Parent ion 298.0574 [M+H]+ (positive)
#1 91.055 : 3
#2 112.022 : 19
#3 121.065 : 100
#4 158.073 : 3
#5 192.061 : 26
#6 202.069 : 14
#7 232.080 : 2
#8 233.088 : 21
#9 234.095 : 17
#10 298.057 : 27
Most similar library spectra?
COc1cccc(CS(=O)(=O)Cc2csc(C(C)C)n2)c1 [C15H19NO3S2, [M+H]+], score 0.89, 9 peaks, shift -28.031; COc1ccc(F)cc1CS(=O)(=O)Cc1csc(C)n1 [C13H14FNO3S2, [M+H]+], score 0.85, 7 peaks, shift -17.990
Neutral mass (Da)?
297.0493
Candidate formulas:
C13H13ClFN3S (-0.5 ppm), C13H15NO3S2 (+2.7 ppm), C9H14F2N3O2PS (-3.8 ppm), C12H11NO8 (+5.6 ppm); 47 CHNOPSFCl formulas within 10 ppm
Formula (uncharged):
C13H15NO3S2
Fingerprint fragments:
91.055 = benzyl/tropylium
Enter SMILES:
COc1cccc(CS(=O)(=O)Cc2csc(C)n2)c1
Exam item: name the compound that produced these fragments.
4-{[(3-methoxyphenyl)methanesulfonyl]methyl}-2-methyl-1,3-thiazole
Instrument:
Bruker timsTOF Pro 2
Collision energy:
20 eV
CCS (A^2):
159.0
